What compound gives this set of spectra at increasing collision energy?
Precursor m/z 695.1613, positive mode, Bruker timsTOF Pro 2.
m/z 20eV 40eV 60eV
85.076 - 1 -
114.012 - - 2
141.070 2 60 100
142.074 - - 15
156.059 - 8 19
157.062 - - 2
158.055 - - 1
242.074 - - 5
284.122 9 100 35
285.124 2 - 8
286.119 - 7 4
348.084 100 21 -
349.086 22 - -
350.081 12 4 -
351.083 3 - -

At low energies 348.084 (C16H18N3O2S2+) dominates the spectrum; 141.070 (C11H9+) does so at high energies.
Q: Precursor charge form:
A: [2M+H]+
Q: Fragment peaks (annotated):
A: 348.084 C16H18N3O2S2+, 141.070 C11H9+
Q: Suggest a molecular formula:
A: C16H17N3O2S2
Q: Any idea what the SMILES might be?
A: c1ccc2ccccc2c1CS(=O)(=O)c1nnc(NCCC)s1
